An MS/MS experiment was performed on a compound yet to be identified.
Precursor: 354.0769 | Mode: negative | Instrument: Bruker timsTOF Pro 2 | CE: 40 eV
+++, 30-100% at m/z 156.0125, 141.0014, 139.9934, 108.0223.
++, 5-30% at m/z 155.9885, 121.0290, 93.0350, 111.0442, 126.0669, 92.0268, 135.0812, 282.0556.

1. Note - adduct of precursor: [M-H]-
2. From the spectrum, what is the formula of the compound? C14H17N3O6S
3. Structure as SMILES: c1cc(S(=O)(=O)Nc2cc(OC)n(C)n2)cc(C(=O)O)c1OCC
